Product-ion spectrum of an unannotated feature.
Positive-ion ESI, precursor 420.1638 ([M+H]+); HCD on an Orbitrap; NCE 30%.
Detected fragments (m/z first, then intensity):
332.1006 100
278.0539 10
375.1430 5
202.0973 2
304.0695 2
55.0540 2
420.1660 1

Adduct [M+H]+ -> M = 420.1638 - 1.0073 = 419.1565 Da
74 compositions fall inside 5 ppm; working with C20H20F3N5O2 (-0.9 ppm; RDBE 12).
Candidate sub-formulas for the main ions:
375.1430 C19H18F3N4O+, loss of formamide (or NH3 + CO) (CH3NO)
332.1006 C17H13F3N3O+, loss of C3H8N2O
278.0539 C13H7F3N3O+, loss of C7H14N2O
Result: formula C20H20F3N5O2, SMILES CC(NCc1nc2ccc(Oc3cc(F)c(F)c(F)c3)nc2n1C1CCC1)C(N)=O
Isomers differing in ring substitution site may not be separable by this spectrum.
